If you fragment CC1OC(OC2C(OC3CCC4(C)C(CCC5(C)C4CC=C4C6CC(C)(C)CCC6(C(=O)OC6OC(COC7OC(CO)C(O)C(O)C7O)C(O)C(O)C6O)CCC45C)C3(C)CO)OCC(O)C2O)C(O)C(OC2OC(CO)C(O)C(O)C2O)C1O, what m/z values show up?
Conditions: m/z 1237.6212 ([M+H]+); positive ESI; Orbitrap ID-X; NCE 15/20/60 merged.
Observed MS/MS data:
309.118 | 1.00 [C12H21O9+]
273.097 | 0.61 [C12H17O7+]
455.352 | 0.59
279.108 | 0.57 [C11H19O8+]
129.054 | 0.54 [C6H9O3+]
85.028 | 0.52 [C4H5O2+]
437.341 | 0.52
147.065 | 0.42 [C6H11O4+]
295.103 | 0.30 [C11H19O9+]
145.049 | 0.26 [C6H9O4+]
325.113 | 0.26 [C12H21O10+]
111.044 | 0.25
163.060 | 0.22 [C6H11O5+]
83.049 | 0.21
255.086 | 0.18
97.028 | 0.18 [C5H5O2+]
